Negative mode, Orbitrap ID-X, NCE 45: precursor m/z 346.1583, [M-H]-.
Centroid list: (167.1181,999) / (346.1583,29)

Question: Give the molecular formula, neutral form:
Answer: C18H25N3O2S
Question: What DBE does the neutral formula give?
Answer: 8
Question: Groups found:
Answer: amide, methoxy, benzene ring
Question: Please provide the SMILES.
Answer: CCCCC(CC)C(=O)Nc1nnc(Cc2ccc(OC)cc2)s1
